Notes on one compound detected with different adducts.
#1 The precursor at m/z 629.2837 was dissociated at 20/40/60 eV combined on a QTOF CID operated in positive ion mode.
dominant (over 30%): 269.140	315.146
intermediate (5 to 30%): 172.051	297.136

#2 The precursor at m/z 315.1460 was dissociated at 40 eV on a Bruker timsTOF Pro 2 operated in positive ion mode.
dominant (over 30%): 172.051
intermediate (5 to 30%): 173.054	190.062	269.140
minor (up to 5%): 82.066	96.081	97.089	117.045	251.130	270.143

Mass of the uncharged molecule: 314.1382 from 629.2837 as [2M+H]+; 314.1387 from 315.1460 as [M+H]+.
Candidate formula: C16H18N4O3
Fragmentation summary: from the [2M+H]+ precursor, 315.146 C16H19N4O3+, 297.136 C16H17N4O2+, 269.140 C15H17N4O+, 172.051 C9H6N3O+
Can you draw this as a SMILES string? CC1(C(=O)O)CCCN(C(=O)c2ncn(-c3ccccc3)n2)C1
